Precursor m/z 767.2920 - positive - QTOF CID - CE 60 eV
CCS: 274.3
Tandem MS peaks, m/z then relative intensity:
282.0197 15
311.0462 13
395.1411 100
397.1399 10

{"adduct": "[2M+Na]+", "neutral_mass": "372.1508", "formula": "C20H24N2O3S", "precursor_ion": "C40H48N4NaO6S2+", "fragments": "311.0462 C14H12N2NaO3S+, 282.0197 C13H9NNaO3S+", "smiles": "CC1(C)CN(C(=O)c2c(NC(=O)c3ccco3)sc3c2CCC3)C1(C)C"}
